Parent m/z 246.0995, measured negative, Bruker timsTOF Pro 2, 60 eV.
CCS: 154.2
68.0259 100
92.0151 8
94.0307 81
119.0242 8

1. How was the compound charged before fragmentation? [M-H]-
2. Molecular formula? C11H13N5O2
3. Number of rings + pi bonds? 8
4. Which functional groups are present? amide; pyridine
5. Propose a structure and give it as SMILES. O=C(NCCCn1cncn1)c1cccnc1O
